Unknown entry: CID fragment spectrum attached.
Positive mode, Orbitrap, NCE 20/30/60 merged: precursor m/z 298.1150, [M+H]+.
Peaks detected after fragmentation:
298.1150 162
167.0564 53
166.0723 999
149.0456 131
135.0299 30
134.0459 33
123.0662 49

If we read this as [M+H]+, the neutral should be 298.1150 - 1.0073 = 297.1077 Da.
Neutral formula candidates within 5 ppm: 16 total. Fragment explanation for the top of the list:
C11H15N5O5 +1.4 ppm, 100%
C12H19N5S2 -1.6 ppm, 96%
C12H11N9O -3.1 ppm, 96%
The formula C11H15N5O5 best accounts for the observed fragments, at +1.4 ppm and RDBE 7.
Interpretation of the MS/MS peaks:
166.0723 C6H8N5O+, loss of an anhydropentose (C5H8O4)
149.0456 C6H5N4O+, loss of C5H11NO4
134.0459 C5H4N5+, loss of C6H12O5
123.0662 C5H7N4+, loss of C6H9NO5
Fragment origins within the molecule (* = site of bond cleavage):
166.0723 *n1cnc2c(N)nc(OC)nc21
149.0456 *c1nc(OC)nc2c1ncn2*
134.0459 *c1nc(N)c2ncn(*)c2n1
Hit: Spongosine, C11H15N5O5, COc1nc(N)c2ncn(C3OC(CO)C(O)C3O)c2n1
What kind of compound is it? Purine nucleosides
